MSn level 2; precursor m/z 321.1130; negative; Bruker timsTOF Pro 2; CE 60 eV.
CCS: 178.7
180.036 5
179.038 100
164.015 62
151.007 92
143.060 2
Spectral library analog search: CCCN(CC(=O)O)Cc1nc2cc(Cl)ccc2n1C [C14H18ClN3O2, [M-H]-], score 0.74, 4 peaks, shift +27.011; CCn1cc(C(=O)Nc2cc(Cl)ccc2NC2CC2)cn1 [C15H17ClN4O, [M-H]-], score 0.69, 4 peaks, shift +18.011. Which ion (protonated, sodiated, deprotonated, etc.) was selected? [M-H]-. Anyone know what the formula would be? C15H19ClN4O2. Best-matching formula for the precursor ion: C15H18ClN4O2-. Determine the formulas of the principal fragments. 179.038 C9H8ClN2-; 151.007 C7H4ClN2-. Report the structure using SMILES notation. O=C(CN1CCCNC1=O)Nc1cc(Cl)ccc1NC1CC1. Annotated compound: N-[5-chloro-2-(cyclopropylamino)phenyl]-2-(2-oxo-1,3-diazinan-1-yl)acetamide.
